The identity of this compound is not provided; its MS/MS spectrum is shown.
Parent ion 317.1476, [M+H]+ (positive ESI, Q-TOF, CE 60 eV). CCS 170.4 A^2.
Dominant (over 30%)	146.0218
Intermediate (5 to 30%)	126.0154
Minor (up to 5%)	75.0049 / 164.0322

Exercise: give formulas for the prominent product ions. 146.0218 C6H3F3N+, 126.0154 C6H2F2N+. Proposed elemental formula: C15H19F3N2O2. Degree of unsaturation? 6. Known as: 2-[4-(propan-2-yloxy)piperidine-1-carbonyl]-5-(trifluoromethyl)pyridine. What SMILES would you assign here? CC(C)OC1CCN(C(=O)c2ccc(C(F)(F)F)cn2)CC1.
